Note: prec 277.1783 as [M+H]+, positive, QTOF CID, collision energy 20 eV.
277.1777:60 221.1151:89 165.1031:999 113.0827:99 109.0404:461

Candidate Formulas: C13H20N6O (+4.2 ppm), C18H22F2 (+7.5 ppm), C8H20F4N6 (+8.9 ppm); 13 CHNOPSFCl formulas within 10 ppm
Formula: C13H20N6O
Fragments: 221.1151 C9H13N6O+, 165.1031 C9H13N2O+, 113.0827 C4H9N4+, 109.0404 C5H5N2O+
Rdbe: 7
Smiles: Cc1nn(C(C)(C)C)cc1C(=O)N(C)Cc1nnc[nH]1
